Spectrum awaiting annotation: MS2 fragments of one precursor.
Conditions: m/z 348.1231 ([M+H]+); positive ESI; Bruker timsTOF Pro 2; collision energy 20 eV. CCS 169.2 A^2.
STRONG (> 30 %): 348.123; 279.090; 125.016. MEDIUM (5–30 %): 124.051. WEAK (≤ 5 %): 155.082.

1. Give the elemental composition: C16H18ClN5O2
2. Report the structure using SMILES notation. O=C(CCn1cncn1)N1CCN(Cc2ccc(Cl)cc2)C(=O)C1
